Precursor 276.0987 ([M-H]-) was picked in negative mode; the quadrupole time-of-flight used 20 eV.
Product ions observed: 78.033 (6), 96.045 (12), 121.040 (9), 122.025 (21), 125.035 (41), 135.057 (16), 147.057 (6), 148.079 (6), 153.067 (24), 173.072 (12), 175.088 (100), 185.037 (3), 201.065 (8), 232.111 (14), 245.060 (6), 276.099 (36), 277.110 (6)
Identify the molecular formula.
C13H15N3O4
Molecular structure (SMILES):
CNC(=O)C1CCCN1C(=O)c1ccc(C(=O)O)nc1
Molecule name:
5-[2-(methylcarbamoyl)pyrrolidine-1-carbonyl]pyridine-2-carboxylic acid
